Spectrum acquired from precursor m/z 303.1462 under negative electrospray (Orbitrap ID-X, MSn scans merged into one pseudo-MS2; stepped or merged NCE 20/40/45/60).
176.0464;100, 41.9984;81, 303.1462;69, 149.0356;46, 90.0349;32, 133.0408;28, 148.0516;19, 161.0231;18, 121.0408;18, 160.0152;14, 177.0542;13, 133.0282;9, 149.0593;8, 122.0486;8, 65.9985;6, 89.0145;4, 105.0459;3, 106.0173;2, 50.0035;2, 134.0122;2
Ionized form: [M-H]-
MolecularFormula: C15H20N4O3
Give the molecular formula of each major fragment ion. 176.0464 C8H6N3O2-; 149.0356 C7H5N2O2-; 133.0408 C7H5N2O-; 90.0349 C6H4N-; 41.9984 CNO-
Predicted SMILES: CC1CCN(C(=O)C(=O)N2CCc3c(nc[nH]c3=O)C2)CC1
